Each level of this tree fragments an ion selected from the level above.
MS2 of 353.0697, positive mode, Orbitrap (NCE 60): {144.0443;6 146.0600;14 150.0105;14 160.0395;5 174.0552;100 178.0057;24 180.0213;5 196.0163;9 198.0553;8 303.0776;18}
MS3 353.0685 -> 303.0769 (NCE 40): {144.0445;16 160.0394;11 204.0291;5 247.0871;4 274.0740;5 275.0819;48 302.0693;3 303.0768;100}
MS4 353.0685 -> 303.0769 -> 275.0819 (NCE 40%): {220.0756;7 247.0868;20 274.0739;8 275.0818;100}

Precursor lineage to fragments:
C19H14ClN2O3+ -(CH3Cl)-> C18H11N2O3+ -(CO)-> C17H11N2O2+
Adduct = [M+H]+
Formula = C19H13ClN2O3
Smiles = Cn1c2c(c3cc(O)ccc31)C(=O)C(Nc1ccc(Cl)cc1)=CC2=O
Name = Antifungal agent 1
